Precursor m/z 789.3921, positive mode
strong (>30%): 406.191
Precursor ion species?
[2M+Na]+
Best-fit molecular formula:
C22H26FN3O2
Instrument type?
Bruker timsTOF Pro 2
Energy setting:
40 eV
Collision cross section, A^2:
270.4
